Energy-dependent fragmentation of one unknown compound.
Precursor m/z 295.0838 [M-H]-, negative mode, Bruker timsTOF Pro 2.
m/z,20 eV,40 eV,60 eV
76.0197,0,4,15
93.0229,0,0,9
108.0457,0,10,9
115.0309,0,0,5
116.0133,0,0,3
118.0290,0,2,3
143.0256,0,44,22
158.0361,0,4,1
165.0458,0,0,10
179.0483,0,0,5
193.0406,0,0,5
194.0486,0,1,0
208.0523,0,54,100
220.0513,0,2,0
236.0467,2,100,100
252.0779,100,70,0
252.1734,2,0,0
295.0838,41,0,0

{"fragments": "165.0458 C11H5N2-, 143.0256 C8H3N2O-, 108.0457 C6H6NO-, 76.0197 C5H2N-", "formula": "C15H12N4O3", "smiles": "COc1ccc(C(=O)Nc2ccc(-c3nnco3)cc2)cn1"}
